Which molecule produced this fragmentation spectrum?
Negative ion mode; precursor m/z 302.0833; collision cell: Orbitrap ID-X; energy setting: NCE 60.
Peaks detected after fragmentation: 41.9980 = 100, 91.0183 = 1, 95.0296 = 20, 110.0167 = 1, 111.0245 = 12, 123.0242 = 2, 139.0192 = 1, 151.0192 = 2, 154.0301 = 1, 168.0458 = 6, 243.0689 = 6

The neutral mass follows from [M-H]- as 302.0833 + 1.0073 = 303.0906 Da.
Got 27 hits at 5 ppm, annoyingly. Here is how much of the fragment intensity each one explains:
C16H14FNO4 -0.4 ppm, 100%
C7H16F2N5O4P -0.7 ppm, 96%
C10H15FN5O3P +3.0 ppm, 100%
C9H11F2N7O3 +4.7 ppm, 100%
Coverage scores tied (C16H14FNO4, C9H11F2N7O3); formula set to C16H14FNO4 (-0.4 ppm, RDBE 10).
Sub-formulas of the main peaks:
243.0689 C14H10FNO2-, loss of C2H3O2
95.0296 C6H4F-, loss of C10H9NO4
41.9980 CNO-, loss of C15H13FO3; cyanate
The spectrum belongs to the C16H14FNO4 compound COc1ccc(F)cc1C(=O)NCc1ccc(C(=O)O)cc1.
